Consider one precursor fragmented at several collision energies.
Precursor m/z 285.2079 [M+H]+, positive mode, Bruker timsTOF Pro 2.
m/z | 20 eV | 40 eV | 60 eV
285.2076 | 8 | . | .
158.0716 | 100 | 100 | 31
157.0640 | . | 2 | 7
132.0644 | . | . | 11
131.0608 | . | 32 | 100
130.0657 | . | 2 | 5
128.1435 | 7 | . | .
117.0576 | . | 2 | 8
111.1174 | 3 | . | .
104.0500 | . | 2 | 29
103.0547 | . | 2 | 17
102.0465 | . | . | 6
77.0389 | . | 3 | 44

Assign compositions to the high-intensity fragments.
158.0716 C9H8N3+; 104.0500 C7H6N+; 103.0547 C8H7+; 77.0389 C6H5+
What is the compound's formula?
C17H24N4
Structure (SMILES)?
c1(C(NC2CCCCCCC2)c2nnc[nH]2)ccccc1
